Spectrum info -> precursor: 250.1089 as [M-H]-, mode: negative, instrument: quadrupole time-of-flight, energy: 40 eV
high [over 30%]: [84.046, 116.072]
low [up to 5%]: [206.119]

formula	C13H17NO4
fragments	116.072 C5H10NO2-; 84.046 C4H6NO-
smiles	COC(C)(C)C(=O)NCc1cccc(C(=O)O)c1
